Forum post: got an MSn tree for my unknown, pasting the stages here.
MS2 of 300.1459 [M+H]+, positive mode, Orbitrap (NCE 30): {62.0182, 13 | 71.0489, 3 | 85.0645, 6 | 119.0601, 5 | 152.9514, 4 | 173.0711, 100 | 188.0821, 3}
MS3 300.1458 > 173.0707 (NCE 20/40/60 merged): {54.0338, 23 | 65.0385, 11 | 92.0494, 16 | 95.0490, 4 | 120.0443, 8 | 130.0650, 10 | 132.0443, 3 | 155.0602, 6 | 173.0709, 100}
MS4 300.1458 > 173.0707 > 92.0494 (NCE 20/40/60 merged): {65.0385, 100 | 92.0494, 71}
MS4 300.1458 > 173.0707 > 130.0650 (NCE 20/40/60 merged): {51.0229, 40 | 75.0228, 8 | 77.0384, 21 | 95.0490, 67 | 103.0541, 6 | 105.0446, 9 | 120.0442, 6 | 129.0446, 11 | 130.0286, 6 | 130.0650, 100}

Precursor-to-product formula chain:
C15H18N5O2+ -(C5H9N3O)-> C10H9N2O+ -(CHNO)-> C9H8N+
FORMULA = C15H17N5O2
SMILES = CC(O)Cc1cn(CCc2nc3ccccc3c(=O)[nH]2)nn1
